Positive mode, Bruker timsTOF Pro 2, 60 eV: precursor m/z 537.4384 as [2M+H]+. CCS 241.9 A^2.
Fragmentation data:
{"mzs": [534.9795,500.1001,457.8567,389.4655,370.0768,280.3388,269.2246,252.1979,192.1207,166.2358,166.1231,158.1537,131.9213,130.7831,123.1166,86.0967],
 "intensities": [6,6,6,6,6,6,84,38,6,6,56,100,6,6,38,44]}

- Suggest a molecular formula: C15H28N2O2
- Compound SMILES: CC1CC1CNC(=O)NCC1CCOC1C(C)(C)C
